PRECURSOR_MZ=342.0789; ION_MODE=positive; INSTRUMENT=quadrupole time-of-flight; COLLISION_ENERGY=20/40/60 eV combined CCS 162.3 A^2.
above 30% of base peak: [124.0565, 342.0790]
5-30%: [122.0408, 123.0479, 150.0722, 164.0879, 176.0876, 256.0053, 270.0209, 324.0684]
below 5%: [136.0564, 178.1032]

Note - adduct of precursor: [M+H]+. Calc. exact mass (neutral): 341.0709. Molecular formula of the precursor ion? C13H16F4NO3S+. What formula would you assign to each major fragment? 324.0684 C13H14F4NO2S+, 270.0209 C9H8F4NO2S+, 256.0053 C8H6F4NO2S+, 178.1032 C11H13FN+. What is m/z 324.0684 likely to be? C13H14F4NO2S+. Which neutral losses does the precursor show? H2O (water) to 324.0684. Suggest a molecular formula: C13H15F4NO3S. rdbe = 5. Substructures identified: sulfone, alcohol, aniline nitrogen, benzene ring, piperidine, trifluoromethyl, aryl fluoride. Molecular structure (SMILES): O=S(=O)(c1cc(F)ccc1N1CCCC(CO)C1)C(F)(F)F. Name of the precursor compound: [1-(4-fluoro-2-trifluoromethanesulfonylphenyl)piperidin-3-yl]methanol.
